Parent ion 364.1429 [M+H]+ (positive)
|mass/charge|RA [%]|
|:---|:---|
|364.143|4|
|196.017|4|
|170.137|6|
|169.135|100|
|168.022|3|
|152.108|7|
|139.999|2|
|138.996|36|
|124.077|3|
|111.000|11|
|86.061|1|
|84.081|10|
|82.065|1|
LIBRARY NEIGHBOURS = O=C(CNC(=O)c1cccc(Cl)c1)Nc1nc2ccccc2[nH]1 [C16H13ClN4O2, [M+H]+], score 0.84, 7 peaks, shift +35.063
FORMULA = C18H22ClN3O3
FRAGMENTS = 169.135 C9H17N2O+; 152.108 C9H14NO+; 138.996 C7H4ClO+; 111.000 C6H4Cl+; 84.081 C5H10N+
DIAGNOSTIC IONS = 84.081 = tetrahydropyridinium (piperidine type)
GROUPS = amide; lactam; benzene ring; piperidine; aryl chloride
SMILES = O=C(NCC(=O)N1CCC(N2CCCC2=O)CC1)c1cccc(Cl)c1
INSTRUMENT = Bruker timsTOF Pro 2
COLLISION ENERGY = 20/40/60 eV combined
CCS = 183.5
